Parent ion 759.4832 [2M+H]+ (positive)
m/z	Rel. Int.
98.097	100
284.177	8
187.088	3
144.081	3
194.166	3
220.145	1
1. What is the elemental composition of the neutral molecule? C22H29N5O
2. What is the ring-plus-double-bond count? 11
3. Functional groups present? urea; benzene ring; indole; pyrazole
4. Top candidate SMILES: c12ccccc1[nH]cc2CCNC(=O)N1CCCCCC1c1c(C)n[nH]c1C
5. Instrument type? Bruker timsTOF Pro 2
6. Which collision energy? 60 eV
7. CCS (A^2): 272.9
